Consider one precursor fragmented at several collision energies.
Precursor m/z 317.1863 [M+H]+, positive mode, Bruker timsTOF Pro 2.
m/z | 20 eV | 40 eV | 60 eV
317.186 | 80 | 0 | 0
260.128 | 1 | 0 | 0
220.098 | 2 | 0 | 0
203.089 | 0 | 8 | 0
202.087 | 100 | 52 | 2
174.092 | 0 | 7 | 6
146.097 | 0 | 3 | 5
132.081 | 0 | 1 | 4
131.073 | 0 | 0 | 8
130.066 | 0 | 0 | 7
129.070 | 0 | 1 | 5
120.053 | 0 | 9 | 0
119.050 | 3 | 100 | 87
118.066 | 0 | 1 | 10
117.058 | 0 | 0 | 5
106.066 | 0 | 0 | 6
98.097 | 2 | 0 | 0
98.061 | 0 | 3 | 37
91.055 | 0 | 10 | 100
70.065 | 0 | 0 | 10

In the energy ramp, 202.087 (C12H12NO2+) starts as the base peak and 91.055 (C7H7+) ends as it.
Key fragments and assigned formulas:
202.087 C12H12NO2+; 119.050 C8H7O+; 98.061 C5H8NO+; 91.055 C7H7+
Candidate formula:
C18H24N2O3
Which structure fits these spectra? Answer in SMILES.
CC1CN(C(=O)c2cccc(CN3CCCC3=O)c2)CCCO1
